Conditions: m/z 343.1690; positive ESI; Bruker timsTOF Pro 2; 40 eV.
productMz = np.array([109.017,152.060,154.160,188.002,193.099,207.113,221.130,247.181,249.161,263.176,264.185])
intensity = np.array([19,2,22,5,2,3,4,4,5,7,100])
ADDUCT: [M+H]+
CANDIDATE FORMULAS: C14H20F2N6O2 (+0.4 ppm), C16H26N2O4S (+1.2 ppm), C18H27ClO4 (+5.7 ppm), C22H21F3 (+6.4 ppm); 53 CHNOPSFCl formulas within 10 ppm
FORMULA: C16H26N2O4S
FRAGMENTS: 264.185 C15H24N2O2+, 154.160 C10H20N+, 109.017 C5H3NO2+
RDBE: 5
GROUPS: amide; sulfone; piperidine
SMILES: CC(C)CCC1CCN(C(=O)c2coc(CS(C)(=O)=O)n2)CC1
NAME: 1-[2-(methanesulfonylmethyl)-1,3-oxazole-4-carbonyl]-4-(3-methylbutyl)piperidine
